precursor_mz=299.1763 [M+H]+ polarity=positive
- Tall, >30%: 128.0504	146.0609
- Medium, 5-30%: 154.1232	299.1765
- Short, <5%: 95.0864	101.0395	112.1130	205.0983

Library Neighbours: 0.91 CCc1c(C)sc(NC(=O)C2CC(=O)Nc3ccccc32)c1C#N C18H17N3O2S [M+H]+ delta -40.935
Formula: C18H22N2O2
Fragments: 154.1232 C9H16NO+; 146.0609 C9H8NO+; 128.0504 C9H6N+; 95.0864 C7H11+
Smiles: O=C1CC(CC(=O)NC2CC3(CCC3)C2)c2ccccc2N1
Instrument: Bruker timsTOF Pro 2
Collision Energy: 20/40/60 eV combined
Ccs: 176.8
